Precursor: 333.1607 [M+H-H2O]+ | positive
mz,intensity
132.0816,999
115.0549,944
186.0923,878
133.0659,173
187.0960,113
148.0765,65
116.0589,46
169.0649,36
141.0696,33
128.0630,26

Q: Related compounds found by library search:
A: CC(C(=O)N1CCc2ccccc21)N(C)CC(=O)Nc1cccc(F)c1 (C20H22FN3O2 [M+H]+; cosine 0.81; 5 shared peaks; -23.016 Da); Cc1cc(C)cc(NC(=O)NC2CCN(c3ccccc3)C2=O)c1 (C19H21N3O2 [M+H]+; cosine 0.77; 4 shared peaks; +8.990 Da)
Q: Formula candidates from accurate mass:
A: C21H22N2O3 (+2.7 ppm), C26H22O (-8.8 ppm), C11H26N8OS2 (-8.9 ppm); 55 CHNOPSFCl formulas within 10 ppm
Q: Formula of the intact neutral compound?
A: C21H22N2O3
Q: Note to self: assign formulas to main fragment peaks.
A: 186.0923 C12H12NO+, 132.0816 C9H10N+, 115.0549 C9H7+
Q: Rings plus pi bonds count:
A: 12
Q: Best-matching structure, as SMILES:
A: O=C(CCN1C(=O)CCc2ccccc21)NC1c2ccccc2CC1O
Q: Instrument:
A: Bruker timsTOF Pro 2
Q: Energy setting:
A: 40 eV
Q: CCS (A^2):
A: 188.9
